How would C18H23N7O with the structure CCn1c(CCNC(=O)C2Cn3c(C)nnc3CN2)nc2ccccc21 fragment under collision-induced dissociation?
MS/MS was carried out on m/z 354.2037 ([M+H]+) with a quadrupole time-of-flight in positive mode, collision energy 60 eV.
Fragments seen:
**over 30%** 132.0693, 133.0767, 137.0829, 145.0770, 161.1088, 173.1081
**5 to 30%** 83.0612, 84.0566, 96.0566, 97.0637, 110.0723, 158.0848
